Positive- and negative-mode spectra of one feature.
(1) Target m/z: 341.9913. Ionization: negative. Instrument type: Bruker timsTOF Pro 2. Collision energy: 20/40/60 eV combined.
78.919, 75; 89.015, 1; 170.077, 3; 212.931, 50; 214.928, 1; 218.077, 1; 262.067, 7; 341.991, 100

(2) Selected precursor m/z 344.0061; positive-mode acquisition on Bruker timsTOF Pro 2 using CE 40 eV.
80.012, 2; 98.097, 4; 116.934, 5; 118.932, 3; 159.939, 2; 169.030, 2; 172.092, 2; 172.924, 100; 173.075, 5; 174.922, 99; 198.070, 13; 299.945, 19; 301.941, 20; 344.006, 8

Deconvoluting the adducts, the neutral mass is 342.9986 from 341.9913 as [M-H]-, 342.9988 from 344.0061 as [M+H]+.
So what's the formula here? C12H14BrN3O2S
For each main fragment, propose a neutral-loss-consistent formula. from the [M-H]- precursor, 262.067 C12H12N3O2S-, 170.077 C7H12N3S-, 78.919 Br-
Assigned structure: CCC(CC)c1nnc(NC(=O)c2ccc(Br)o2)s1
